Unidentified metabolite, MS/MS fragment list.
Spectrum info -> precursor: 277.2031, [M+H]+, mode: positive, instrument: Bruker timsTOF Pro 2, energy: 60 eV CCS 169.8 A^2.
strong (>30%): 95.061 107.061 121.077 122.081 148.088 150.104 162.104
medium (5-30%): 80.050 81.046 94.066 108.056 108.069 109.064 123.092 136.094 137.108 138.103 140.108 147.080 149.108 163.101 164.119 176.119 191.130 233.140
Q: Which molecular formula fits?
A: C15H24N4O
Q: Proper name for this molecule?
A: 1,3-diethyl-4-[2-(propan-2-yl)pyrimidin-4-yl]piperazin-2-one
Q: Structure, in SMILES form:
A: CCC1C(=O)N(CC)CCN1c1ccnc(C(C)C)n1
